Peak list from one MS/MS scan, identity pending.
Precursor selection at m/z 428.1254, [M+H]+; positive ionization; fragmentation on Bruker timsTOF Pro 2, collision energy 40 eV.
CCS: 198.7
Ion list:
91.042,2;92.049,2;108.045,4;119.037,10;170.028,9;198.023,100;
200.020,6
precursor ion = C19H21F3N3O3S+
formula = C19H20F3N3O3S
smiles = CS(=O)(=O)Nc1cccc(C(=O)N2CCN(c3cccc(C(F)(F)F)c3)CC2)c1
